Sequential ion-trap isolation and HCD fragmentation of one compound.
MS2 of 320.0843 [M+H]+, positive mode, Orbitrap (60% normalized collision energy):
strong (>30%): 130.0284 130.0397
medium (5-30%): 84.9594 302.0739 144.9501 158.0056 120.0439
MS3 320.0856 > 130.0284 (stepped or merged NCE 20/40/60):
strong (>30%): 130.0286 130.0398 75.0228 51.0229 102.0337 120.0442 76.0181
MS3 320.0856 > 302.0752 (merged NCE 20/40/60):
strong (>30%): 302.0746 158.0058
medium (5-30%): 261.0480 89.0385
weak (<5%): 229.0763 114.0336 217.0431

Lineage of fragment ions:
C18H14N3OS+ -(C10H10N2S)-> C8H4NO+
C18H14N3OS+ -(H2O)-> C18H12N3S+
Neutral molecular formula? C18H13N3OS. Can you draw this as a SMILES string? Cc1nc(-c2ccccc2NC(=O)c2cccc(C#N)c2)cs1.
